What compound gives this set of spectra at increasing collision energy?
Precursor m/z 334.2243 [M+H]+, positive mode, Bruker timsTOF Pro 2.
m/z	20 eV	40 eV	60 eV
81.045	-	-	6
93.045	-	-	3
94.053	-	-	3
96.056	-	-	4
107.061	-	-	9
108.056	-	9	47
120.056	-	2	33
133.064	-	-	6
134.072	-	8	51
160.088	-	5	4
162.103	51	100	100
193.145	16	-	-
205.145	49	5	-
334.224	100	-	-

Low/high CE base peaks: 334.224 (C17H28N5O2+) / 162.103 (C9H12N3+).
fragments: 205.145 C11H17N4+; 193.145 C10H17N4+; 162.103 C9H12N3+; 134.072 C7H8N3+; 120.056 C6H6N3+; 108.056 C5H6N3+
formula: C17H27N5O2
smiles: CN(CCC(=O)N1CCOCC1)C1CCCN(c2cccnn2)C1
